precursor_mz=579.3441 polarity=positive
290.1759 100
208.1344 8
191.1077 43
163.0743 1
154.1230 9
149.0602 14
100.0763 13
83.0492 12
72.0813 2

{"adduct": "[2M+H]+", "formula": "C17H23NO3", "smiles": "CC1CC1C(=O)NCC(C)(C)c1ccc2c(c1)OCCO2", "name": "N-[2-(2,3-dihydro-1,4-benzodioxin-6-yl)-2-methylpropyl]-2-methylcyclopropane-1-carboxamide", "instrument": "Bruker timsTOF Pro 2", "collision_energy": "stepped 20/40/60 eV", "ccs": "240.9"}
